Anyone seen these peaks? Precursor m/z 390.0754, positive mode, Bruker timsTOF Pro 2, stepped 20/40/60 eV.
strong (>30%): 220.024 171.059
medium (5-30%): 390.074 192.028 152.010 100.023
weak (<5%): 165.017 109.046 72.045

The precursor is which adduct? [M+H]+
Neutral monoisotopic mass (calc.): 389.0668
So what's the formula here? C18H16FN3O2S2
Top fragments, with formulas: 220.024 C11H7FNOS+; 192.028 C10H7FNS+
Characteristic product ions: 109.046 = fluorobenzyl
What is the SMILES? C(=O)(Cc1nc(-c2ccc(F)cc2)cs1)N1CCOC(c2nccs2)C1
